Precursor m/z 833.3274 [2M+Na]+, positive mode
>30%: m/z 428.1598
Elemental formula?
C23H23N3O4
Best-matching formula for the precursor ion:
C46H46N6NaO8+
Which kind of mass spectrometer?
Bruker timsTOF Pro 2
Which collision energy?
stepped 20/40/60 eV
CCS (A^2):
279.4
